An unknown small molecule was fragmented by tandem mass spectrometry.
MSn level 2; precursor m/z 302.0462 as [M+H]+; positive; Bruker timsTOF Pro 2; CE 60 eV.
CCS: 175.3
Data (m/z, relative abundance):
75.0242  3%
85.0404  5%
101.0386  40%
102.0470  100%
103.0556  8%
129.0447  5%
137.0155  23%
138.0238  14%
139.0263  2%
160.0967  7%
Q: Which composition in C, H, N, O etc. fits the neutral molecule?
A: C12H13Cl2N3O2
Q: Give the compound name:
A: N-[1-(3,4-dichlorophenyl)ethyl]-2-oxoimidazolidine-4-carboxamide
Q: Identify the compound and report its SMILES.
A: CC(NC(=O)C1CNC(=O)N1)c1ccc(Cl)c(Cl)c1
